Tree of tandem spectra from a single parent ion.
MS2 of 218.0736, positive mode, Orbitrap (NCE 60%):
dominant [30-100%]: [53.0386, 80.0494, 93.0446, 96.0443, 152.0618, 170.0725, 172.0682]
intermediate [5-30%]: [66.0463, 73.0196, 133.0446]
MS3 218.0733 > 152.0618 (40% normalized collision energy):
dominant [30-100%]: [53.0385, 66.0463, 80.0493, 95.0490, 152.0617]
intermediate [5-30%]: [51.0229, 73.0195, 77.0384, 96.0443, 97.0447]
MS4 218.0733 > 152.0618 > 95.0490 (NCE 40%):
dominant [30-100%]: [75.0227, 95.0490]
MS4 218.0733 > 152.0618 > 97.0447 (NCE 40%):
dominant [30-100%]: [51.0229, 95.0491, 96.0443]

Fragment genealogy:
C8H10F2N3O2+ -(CH3FO2)-> C7H7FN3+ -(CHN3)-> C6H6F+
Adduct: [M+H]+
Formula: C8H9F2N3O2
Name: 3-(difluoromethyl)-5H,6H,7H,8H-[1,2,4]triazolo[4,3-a]pyridine-6-carboxylic acid
Smiles: O=C(O)C1CCc2nnc(C(F)F)n2C1
